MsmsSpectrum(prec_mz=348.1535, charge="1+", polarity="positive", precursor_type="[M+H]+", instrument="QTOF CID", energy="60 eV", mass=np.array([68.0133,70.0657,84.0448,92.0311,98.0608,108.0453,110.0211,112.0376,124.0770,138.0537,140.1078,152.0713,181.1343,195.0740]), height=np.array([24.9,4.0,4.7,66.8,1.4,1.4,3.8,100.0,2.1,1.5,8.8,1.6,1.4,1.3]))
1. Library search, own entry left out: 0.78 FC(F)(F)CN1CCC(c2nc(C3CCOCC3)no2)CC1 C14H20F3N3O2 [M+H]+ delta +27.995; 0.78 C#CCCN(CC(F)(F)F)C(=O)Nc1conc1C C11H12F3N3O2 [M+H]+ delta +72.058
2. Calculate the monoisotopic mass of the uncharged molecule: 347.1457
3. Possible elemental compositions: C15H20F3N3O3 (+1.6 ppm), C19H23FNO2P (+3.4 ppm), C9H21F3N7O2P (+4.5 ppm), C14H22FN3O6 (-8.8 ppm), C11H25NO11 (+10.0 ppm); 61 CHNOPSFCl formulas within 10 ppm
4. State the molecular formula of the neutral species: C15H20F3N3O3
5. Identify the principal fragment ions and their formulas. 112.0376 C3H5F3N+; 110.0211 C3H3F3N+; 92.0311 C3H4F2N+; 84.0448 C4H6NO+; 70.0657 C4H8N+; 68.0133 C3H2NO+
6. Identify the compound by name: 3-(butan-2-yl)-N-methyl-N-[2-oxo-1-(2,2,2-trifluoroethyl)pyrrolidin-3-yl]-1,2-oxazole-5-carboxamide
7. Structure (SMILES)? CCC(C)c1cc(C(=O)N(C)C2CCN(CC(F)(F)F)C2=O)on1
